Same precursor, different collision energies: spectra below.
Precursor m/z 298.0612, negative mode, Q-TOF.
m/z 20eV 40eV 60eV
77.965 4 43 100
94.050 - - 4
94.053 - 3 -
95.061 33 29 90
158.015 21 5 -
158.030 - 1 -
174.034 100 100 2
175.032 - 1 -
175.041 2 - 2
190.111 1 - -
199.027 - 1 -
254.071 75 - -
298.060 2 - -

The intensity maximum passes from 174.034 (C5H8N3O2S-) at low energy to 77.965 (NO2S-) at high energy.
What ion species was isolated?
[M-H]-
Annotate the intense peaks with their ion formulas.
254.071 C9H12N5O2S-; 174.034 C5H8N3O2S-; 95.061 C5H7N2-; 77.965 NO2S-
Identify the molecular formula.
C10H13N5O4S
Structural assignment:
Cc1n[nH]c(C)c1S(=O)(=O)Nc1cc(C(=O)O)n(C)n1
